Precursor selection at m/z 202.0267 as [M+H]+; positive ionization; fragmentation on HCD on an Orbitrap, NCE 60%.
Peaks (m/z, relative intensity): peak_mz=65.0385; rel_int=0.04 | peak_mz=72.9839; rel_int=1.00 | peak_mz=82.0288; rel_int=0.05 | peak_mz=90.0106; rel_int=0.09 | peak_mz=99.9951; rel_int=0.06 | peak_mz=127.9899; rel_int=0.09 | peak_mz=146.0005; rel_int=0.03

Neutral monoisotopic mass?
201.0193
Candidate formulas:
C8H8ClNO3 (+0.8 ppm), C6H10ClF2NS (+1.8 ppm), C6H4FN3O4 (+4.2 ppm), C5H9ClFNO4 (-4.9 ppm); 6 CHNOPSFCl formulas within 5 ppm
MolecularFormula:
C8H8ClNO3
Translate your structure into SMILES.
C(C)Oc1ccc(Cl)c(C(=O)O)n1
